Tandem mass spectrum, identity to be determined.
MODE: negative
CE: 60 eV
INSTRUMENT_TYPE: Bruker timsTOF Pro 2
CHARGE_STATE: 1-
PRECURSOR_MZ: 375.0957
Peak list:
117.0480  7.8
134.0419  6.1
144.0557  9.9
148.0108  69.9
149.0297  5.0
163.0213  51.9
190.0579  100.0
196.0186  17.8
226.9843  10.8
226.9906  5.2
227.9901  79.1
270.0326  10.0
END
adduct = [M-H]-
formula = C17H20N4O2S2
smiles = CCCn1c(SCCc2ccncc2)nc2cc(S(N)(=O)=O)ccc21
